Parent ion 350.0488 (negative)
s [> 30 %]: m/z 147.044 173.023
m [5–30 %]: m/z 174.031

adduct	[M+Cl]-
candidate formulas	C14H13N5O2S (+1.3 ppm), C11H20ClFNO4P (-2.7 ppm), C12H20Cl2FNO3 (-3.3 ppm); 26 CHNOPSFCl formulas within 5 ppm
formula	C14H13N5O2S
rdbe	11
smiles	COc1cc(NC(=O)Cc2cccs2)cc(-n2cnnn2)c1
instrument	Orbitrap ID-X
collision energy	NCE 60
